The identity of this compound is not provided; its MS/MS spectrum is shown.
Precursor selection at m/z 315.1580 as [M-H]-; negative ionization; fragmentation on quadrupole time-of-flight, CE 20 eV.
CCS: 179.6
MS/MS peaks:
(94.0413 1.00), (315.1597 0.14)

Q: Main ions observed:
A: 94.0413 C4H4N3-
Q: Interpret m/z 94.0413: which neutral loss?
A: C11H15N3O2
Q: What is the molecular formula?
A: C15H20N6O2
Q: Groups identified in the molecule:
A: urea; pyrazole
Q: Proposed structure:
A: n1cc(NC(=O)NC2CCOC2c2cnn(C(C)C)c2)ccn1
